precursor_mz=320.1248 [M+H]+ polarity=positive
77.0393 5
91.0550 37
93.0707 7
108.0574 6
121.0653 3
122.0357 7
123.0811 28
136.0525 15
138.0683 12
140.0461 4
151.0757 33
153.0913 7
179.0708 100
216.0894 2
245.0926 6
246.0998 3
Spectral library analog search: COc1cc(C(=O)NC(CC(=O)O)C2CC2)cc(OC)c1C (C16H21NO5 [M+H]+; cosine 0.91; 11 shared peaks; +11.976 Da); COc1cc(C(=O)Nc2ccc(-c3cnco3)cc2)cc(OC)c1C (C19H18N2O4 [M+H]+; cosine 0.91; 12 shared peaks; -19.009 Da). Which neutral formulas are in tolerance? C21H15F2N (+0.8 ppm), C15H17N3O5 (+2.2 ppm), C13H22FN3OS2 (-4.1 ppm), C18H22ClNS (+4.3 ppm), C9H22ClN3O7 (+9.1 ppm); 48 CHNOPSFCl formulas within 10 ppm. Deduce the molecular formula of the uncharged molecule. C15H17N3O5. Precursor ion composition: C15H18N3O5+. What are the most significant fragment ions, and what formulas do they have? 179.0708 C10H11O3+; 151.0757 C9H11O2+; 136.0525 C6H6N3O+; 123.0811 C8H11O+; 91.0550 C7H7+. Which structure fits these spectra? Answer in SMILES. c1c(NC(=O)c2cc(OC)c(C)c(OC)c2)cnn1CC(=O)O. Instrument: Bruker timsTOF Pro 2. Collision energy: 40 eV. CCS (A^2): 186.7.
